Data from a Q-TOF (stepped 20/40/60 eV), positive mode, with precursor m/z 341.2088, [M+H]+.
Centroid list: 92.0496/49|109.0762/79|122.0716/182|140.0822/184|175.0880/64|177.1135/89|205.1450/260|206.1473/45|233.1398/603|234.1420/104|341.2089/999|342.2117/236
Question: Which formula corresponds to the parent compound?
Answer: C18H24N6O
Question: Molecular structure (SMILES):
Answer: Cc1ccc(NC(=O)C2CCCN(c3ccnc(N(C)C)n3)C2)nc1
